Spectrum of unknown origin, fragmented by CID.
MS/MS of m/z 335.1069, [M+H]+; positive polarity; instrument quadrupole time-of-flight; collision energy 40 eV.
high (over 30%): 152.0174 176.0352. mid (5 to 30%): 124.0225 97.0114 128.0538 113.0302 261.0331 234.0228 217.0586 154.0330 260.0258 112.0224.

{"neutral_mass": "334.0987", "formula": "C16H18N2O4S", "smiles": "COCc1cc(NC(=O)c2scnc2C(C)C)cc(C(=O)O)c1", "name": "3-(methoxymethyl)-5-[4-(propan-2-yl)-1,3-thiazole-5-amido]benzoic acid"}
